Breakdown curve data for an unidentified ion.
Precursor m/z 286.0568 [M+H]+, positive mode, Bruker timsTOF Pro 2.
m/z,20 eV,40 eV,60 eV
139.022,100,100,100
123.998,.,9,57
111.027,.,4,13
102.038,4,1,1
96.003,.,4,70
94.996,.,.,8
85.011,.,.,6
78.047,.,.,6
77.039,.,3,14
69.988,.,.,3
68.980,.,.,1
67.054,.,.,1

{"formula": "C12H15NO3S2", "smiles": "N(C(=O)c1ccc(CC)s1)C1(C(=O)O)CCSC1"}
